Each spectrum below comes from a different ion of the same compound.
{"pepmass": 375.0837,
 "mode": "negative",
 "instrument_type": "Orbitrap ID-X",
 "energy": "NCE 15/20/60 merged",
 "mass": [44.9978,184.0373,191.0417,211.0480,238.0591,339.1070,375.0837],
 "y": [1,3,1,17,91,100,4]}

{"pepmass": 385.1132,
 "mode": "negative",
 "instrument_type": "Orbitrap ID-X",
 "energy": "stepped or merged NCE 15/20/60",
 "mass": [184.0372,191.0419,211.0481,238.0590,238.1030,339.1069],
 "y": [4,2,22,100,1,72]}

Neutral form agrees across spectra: 340.1143 from 375.0837 as [M+Cl]-; 340.1150 from 385.1132 as [M+HCOO]-.
{"formula": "C15H15F3N4O2", "fragments": "from the [M+Cl]- precursor, 339.1070 C15H14F3N4O2-, 238.0591 C11H7F3N3-", "smiles": "c1cc(-c2cnc(NC(=O)NC(C)CO)cn2)cc(C(F)(F)F)c1"}
